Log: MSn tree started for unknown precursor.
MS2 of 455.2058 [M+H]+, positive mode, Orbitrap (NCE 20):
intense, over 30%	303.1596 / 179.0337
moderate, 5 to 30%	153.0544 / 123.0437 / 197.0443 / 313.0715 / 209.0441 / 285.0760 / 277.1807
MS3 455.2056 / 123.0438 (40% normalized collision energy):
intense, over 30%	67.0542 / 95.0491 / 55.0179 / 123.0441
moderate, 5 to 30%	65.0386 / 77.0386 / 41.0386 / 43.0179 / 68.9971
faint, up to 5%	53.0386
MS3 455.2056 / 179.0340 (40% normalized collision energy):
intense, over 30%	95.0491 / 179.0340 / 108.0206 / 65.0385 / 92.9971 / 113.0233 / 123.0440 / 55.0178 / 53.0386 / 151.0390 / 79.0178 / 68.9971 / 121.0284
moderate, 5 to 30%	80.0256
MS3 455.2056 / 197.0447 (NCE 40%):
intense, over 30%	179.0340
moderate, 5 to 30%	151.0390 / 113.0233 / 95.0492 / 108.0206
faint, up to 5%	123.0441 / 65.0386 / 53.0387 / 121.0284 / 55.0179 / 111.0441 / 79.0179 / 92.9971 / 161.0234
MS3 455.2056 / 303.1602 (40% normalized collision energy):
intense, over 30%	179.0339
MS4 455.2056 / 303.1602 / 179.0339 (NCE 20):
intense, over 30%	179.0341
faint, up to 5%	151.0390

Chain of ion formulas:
C26H31O7+, minus C19H24O5 gives C7H7O2+
C26H31O7+, minus C17H24O3 gives C9H7O4+
C26H31O7+, minus C17H22O2 gives C9H9O5+
C26H31O7+, minus C8H8O3 gives C18H23O4+, minus C9H16 gives C9H7O4+
1. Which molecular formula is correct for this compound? C26H30O7
2. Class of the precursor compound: Phenylpropanoids and polyketides > Flavonoids > Flavans
3. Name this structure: Kushenol I
4. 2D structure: C=C(C)C(CC=C(C)C)Cc1c(O)cc(OC)c2c1OC(c1ccc(O)cc1O)C(O)C2=O
5. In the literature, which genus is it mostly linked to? Sophora
